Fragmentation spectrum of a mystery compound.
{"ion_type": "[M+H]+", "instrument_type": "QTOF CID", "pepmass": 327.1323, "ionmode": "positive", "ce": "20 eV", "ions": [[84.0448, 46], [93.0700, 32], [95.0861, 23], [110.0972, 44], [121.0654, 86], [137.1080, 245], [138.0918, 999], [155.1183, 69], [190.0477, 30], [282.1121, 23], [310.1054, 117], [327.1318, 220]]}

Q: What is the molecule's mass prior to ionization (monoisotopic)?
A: 326.1242
Q: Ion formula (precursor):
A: C16H18F3N2O2+
Q: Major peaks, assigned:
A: 310.1054 C16H15F3NO2+, 190.0477 C8H7F3NO+, 155.1183 C8H15N2O+, 138.0918 C8H12NO+, 110.0972 C7H12N+, 93.0700 C7H9+, 84.0448 C4H6NO+
Q: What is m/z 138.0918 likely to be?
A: C8H12NO+
Q: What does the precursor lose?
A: H3N (ammonia) to 310.1054
Q: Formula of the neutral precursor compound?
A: C16H17F3N2O2
Q: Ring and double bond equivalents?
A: 8
Q: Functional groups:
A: amide; lactam; benzene ring; aryl fluoride
Q: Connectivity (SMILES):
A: c1(F)cc(CC(=O)NC2CCC(=O)NC2C2CC2)c(F)cc1F
